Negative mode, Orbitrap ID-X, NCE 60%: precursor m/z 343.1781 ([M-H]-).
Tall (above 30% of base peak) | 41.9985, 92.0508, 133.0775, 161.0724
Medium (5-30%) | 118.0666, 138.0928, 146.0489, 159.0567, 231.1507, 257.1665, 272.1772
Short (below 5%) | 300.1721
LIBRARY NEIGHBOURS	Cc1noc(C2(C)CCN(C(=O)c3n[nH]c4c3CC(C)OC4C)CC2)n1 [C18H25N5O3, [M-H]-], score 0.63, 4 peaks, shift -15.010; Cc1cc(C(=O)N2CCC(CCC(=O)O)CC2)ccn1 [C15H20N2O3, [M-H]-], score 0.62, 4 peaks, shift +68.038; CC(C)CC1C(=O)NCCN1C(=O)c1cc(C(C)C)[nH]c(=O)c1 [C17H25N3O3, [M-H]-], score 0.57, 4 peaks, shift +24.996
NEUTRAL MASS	344.1848
FORMULA	C18H24N4O3
DIAGNOSTIC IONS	41.9985 = cyanate
SMILES	CC1(c2cccc(NC(=O)CCC3CCNCC3)c2)NC(=O)NC1=O
